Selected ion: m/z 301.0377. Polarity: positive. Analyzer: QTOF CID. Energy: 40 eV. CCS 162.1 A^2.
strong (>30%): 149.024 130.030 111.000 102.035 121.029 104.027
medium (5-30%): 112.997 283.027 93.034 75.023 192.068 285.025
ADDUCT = [M+H]+
FORMULA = C15H9ClN2O3
PRECURSOR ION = C15H10ClN2O3+
SMILES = O=C(O)c1ccccc1-c1nc(-c2cccc(Cl)c2)no1
NAME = 2-[3-(3-chlorophenyl)-1,2,4-oxadiazol-5-yl]benzoic acid
